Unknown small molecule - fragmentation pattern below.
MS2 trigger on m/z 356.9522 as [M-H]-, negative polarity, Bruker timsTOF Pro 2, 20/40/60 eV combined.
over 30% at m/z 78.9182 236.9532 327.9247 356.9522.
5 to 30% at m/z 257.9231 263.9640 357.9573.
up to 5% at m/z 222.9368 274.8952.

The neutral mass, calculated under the [M-H]- assumption, is 356.9522 + 1.0073 = 357.9595 Da.
Elemental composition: C10H10BrF3N2O2S, -1.0 ppm, RDBE 5.
What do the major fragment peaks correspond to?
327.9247 C9H6BrF3NO2S-, loss of CH3N
257.9231 C8H5BrNO2S-, loss of C2H4F3N
222.9368 C7H3BrF3-, loss of C3H6N2O2S
78.9182 Br-, loss of C10H9F3N2O2S; bromide
Note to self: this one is O=S(=O)(NC1CNC1)c1ccc(Br)cc1C(F)(F)F, C10H10BrF3N2O2S.
